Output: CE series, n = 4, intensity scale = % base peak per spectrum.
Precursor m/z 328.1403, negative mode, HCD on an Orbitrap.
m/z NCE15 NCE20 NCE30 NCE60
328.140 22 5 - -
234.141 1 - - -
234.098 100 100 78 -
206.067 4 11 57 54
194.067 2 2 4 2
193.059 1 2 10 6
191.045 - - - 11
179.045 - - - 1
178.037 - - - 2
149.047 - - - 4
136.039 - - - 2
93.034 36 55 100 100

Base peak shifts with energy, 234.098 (C10H12N5O2-) first, then 93.034 (C6H5O-) at the top of the ramp.
- Identify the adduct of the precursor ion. [M-H]-
- Which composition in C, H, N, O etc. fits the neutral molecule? C16H19N5O3
- Annotated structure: Cn1c(=O)c2c(nc(N)n2CCCOc2ccccc2)n(C)c1=O
